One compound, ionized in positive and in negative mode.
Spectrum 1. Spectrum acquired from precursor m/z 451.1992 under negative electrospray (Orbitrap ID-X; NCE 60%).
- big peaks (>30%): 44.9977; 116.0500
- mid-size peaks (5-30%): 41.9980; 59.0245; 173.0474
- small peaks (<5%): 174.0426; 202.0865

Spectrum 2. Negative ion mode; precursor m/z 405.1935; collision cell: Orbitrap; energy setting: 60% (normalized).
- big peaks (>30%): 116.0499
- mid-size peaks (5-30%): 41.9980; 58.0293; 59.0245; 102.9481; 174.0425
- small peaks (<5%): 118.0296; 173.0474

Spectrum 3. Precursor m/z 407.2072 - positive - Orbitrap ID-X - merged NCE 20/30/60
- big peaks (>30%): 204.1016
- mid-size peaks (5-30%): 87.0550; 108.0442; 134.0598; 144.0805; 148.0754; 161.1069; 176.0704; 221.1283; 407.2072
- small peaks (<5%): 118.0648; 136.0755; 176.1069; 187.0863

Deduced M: 406.2010 from 451.1992 as [M+HCOO]-, 406.2008 from 405.1935 as [M-H]-, 406.1999 from 407.2072 as [M+H]+.
Formula: C23H26N4O3
Fragments: from the [M+HCOO]- precursor, 202.0865 C12H12NO2-; 116.0500 C8H6N-; 59.0245 CH3N2O-; 41.9980 CNO-
Smiles: CCOc1ccc(N2CC(NC(=O)NCCn3ccc4ccccc43)CC2=O)cc1
